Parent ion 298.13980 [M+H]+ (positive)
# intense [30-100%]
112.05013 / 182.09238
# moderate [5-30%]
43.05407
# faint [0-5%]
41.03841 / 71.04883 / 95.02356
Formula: C13H19N3O5
Precursor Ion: C13H20N3O5+
Smiles: CC(C)C(=O)Nc1ccn(C2CC(O)C(CO)O2)c(=O)n1
Instrument: Orbitrap ID-X
Collision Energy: stepped or merged NCE 15/20/60
